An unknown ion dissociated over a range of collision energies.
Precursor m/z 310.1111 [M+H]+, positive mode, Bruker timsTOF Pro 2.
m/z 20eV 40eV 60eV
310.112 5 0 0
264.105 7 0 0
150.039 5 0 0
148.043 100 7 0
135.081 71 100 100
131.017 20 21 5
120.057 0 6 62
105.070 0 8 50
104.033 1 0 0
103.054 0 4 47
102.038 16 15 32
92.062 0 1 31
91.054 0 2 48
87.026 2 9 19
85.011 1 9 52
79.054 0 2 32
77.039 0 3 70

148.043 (C5H10NO2S+) dominates at low energy and 135.081 (C9H11O+) at high energy.
Q: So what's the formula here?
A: C15H19NO4S
Q: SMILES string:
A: COc1cc(CC(=O)NC2(C(=O)O)CCSC2)ccc1C
